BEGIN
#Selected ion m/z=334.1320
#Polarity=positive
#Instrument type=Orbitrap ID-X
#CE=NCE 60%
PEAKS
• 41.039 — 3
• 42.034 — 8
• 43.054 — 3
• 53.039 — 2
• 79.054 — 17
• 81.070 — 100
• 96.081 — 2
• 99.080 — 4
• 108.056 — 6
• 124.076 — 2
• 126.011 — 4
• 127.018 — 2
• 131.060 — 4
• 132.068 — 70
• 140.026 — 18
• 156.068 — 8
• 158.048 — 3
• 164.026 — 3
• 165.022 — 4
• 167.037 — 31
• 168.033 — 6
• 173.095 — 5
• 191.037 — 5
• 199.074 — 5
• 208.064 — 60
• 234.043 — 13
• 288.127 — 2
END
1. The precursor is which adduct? [M+H]+
2. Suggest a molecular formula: C17H20ClN3O2
3. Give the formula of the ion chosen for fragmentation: C17H21ClN3O2+
4. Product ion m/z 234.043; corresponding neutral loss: C6H12O
5. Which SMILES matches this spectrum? C1(C)(C)CCC(C(=O)Nc2cc(C)nn2-c2ccc(Cl)cc2)O1
